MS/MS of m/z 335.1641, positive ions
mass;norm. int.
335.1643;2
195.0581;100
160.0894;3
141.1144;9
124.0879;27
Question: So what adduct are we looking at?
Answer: [M+H]+
Question: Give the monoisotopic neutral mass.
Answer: 334.1560
Question: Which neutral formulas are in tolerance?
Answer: C14H23F5O3 (+0.3 ppm), C14H24ClFN4O2 (-1.1 ppm), C17H23ClN4O (+2.3 ppm), C17H22F4O2 (+3.7 ppm), C13H27N4O2PS (-7.2 ppm); 46 CHNOPSFCl formulas within 10 ppm
Question: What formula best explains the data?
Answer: C17H23ClN4O
Question: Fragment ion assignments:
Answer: 195.0581 C11H12ClO+, 141.1144 C6H13N4+, 124.0879 C6H10N3+
Question: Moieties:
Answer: methoxy, secondary amine, benzene ring, aryl chloride
Question: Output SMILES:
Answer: CCn1nc(C)c(CNC2CCCc3c(OC)ccc(Cl)c32)n1
Question: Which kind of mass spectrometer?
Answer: Bruker timsTOF Pro 2
Question: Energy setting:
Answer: 20 eV
Question: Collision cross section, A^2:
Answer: 180.6
